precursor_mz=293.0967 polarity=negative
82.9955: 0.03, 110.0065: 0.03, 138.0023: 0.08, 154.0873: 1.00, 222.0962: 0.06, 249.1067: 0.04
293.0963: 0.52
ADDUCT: [M-H]-
CANDIDATE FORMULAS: C8H17F3N2O6 (+0.4 ppm), C14H18N2O3S (+0.6 ppm), C9H18F4N2O2S (+5.0 ppm), C16H16F2O3 (-9.4 ppm); 39 CHNOPSFCl formulas within 10 ppm
FORMULA: C14H18N2O3S
FRAGMENTS: 249.1067 C13H17N2OS-; 222.0962 C12H16NOS-; 154.0873 C8H12NO2-; 138.0023 C6H4NOS-; 82.9955 C4H3S-
SMILES: O=C(O)C1C2CCCC2CN1C(=O)CCc1cscn1
NAME: 2-[3-(1,3-thiazol-4-yl)propanoyl]-octahydrocyclopenta[c]pyrrole-1-carboxylic acid
INSTRUMENT: Bruker timsTOF Pro 2
COLLISION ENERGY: 20/40/60 eV combined
CCS: 170.1
